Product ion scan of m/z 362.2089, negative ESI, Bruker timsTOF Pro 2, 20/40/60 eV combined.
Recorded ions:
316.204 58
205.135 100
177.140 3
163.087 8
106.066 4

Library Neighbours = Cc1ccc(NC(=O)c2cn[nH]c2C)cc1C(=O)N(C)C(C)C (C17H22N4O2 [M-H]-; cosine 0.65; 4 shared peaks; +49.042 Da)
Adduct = [M+HCOO]-
Formula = C18H27N3O2
Precursor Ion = C19H28N3O4-
Groups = amide, urea, benzene ring
Smiles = Cc1ccc(NC(=O)NC2CCCC2)cc1C(=O)N(C)C(C)C
Name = 5-[(cyclopentylcarbamoyl)amino]-N,2-dimethyl-N-(propan-2-yl)benzamide
